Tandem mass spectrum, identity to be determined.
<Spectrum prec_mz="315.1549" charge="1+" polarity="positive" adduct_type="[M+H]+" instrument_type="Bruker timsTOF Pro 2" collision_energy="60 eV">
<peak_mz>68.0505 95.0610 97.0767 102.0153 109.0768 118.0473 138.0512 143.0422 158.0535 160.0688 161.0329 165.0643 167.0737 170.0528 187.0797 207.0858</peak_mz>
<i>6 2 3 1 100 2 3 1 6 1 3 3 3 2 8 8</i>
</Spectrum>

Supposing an [M+H]+ ion, M works out to 315.1549 - 1.0073 = 314.1476 Da.
Mass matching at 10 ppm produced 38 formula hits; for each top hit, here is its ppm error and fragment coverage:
C13H17F3N6 +3.0 ppm, 98%
C15H26N2OS2 -3.3 ppm, 92%
C15H23FN2O2S +3.8 ppm, 93%
C18H22N2OS +7.4 ppm, 90%
C10H18N8O4 +8.0 ppm, 88%
Result: C13H17F3N6 explains the most MS/MS signal at +3.0 ppm, RDBE 7.
The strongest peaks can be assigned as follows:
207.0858 C7H10F3N4+, loss of C6H8N2
187.0797 C7H9F2N4+, loss of C6H9FN2
161.0329 C6H4F3N2+, loss of C7H14N4
158.0535 C6H6F2N3+, loss of C7H12FN3
109.0768 C6H9N2+, loss of C7H9F3N4
Cleaved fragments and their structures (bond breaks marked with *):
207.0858 *Nc1nc(N(C)C)cc(C(F)(F)F)n1
109.0768 *Cc1nc(C)c(C)[nH]1
On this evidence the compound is N2-[(4,5-dimethyl-1H-imidazol-2-yl)methyl]-N4,N4-dimethyl-6-(trifluoromethyl)pyrimidine-2,4-diamine (C13H17F3N6), SMILES Cc1nc(CNc2nc(N(C)C)cc(C(F)(F)F)n2)[nH]c1C.
